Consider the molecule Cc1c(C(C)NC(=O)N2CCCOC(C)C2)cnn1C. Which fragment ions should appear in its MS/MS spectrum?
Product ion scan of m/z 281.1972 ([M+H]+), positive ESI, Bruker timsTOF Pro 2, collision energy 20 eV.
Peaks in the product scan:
productMz: [97.0768,116.1079,123.0925,142.0872,166.0985,185.1294,281.1975]
ab: [40,18,100,24,13,9,9]
